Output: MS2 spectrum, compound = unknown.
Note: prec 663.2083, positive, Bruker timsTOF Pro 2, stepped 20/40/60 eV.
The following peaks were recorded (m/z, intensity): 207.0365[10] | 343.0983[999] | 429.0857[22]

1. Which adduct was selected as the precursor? [2M+Na]+
2. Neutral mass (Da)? 320.1085
3. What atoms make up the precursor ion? C30H28F4N8NaO4+
4. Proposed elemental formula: C15H14F2N4O2
5. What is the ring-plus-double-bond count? 10
6. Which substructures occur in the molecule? amide, lactam, benzene ring, pyrazole, aryl fluoride
7. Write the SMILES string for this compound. CCn1ccc(CC(=O)N2CC(=O)Nc3cc(F)c(F)cc32)n1
